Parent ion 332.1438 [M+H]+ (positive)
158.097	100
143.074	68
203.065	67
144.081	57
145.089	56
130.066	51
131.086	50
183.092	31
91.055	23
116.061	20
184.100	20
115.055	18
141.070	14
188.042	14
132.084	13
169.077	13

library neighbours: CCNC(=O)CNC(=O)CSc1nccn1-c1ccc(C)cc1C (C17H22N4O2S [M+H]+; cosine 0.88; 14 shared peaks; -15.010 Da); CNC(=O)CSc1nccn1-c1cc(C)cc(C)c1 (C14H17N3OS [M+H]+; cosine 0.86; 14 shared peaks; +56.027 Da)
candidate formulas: C12H24F2NO5P (+1.5 ppm), C22H18FNO (-2.2 ppm), C17H21N3O2S (+3.2 ppm), C9H26ClN7S2 (-4.3 ppm); 54 CHNOPSFCl formulas within 10 ppm
formula: C17H21N3O2S
fragments: 203.065 C11H11N2S+, 169.077 C11H9N2+, 91.055 C7H7+
groups: amide; thioether; benzene ring; morpholine; imidazole
smiles: c1(SCC(=O)N2CCOCC2)nccn1-c1cc(C)cc(C)c1
instrument: Bruker timsTOF Pro 2
collision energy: 60 eV
ccs: 182.4
